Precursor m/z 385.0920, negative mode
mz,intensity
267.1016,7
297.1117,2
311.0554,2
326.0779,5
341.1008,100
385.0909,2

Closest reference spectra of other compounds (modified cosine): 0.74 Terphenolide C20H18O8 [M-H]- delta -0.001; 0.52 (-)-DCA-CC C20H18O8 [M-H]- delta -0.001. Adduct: [M-H]-. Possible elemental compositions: C12H13F3N10S (-1.2 ppm), C20H18O8 (-2.3 ppm), C15H21F3O6S (-4.7 ppm); 89 CHNOPSFCl formulas within 5 ppm. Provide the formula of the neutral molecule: C20H18O8. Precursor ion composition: C20H17O8-. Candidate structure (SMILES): COc1c(C2=CC(=O)CC(OC)C(=O)O2)cc(O)c(-c2ccc(O)cc2)c1O. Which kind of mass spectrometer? Orbitrap ID-X. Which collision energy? 15% (normalized).
